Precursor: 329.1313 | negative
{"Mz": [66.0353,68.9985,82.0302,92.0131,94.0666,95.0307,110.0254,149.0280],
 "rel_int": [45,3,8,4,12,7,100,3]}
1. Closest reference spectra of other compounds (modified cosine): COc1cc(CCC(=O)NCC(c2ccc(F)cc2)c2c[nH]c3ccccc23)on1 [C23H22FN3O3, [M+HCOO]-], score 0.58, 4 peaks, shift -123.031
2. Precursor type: [M-H]-
3. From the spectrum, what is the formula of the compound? C18H19FN2O3
4. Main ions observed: 95.0307 C6H4F-, 94.0666 C6H8N-, 92.0131 C5H2NO-, 82.0302 C4H4NO-, 66.0353 C4H4N-
5. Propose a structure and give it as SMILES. NC(=O)c1ccc(C(=O)NC(c2ccc(F)cc2)C2CCCC2)o1
6. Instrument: Bruker timsTOF Pro 2
7. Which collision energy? 40 eV
8. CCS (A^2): 182.7
